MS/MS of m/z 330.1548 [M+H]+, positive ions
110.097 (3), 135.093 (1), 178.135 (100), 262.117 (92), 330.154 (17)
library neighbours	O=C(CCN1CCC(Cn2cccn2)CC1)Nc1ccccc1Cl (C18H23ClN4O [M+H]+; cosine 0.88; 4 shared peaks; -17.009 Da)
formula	C14H18F3N5O
smiles	FC(F)(F)Cc1noc(CN2CCC(Cn3cccn3)CC2)n1
instrument	Bruker timsTOF Pro 2
collision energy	20 eV
ccs	167.4
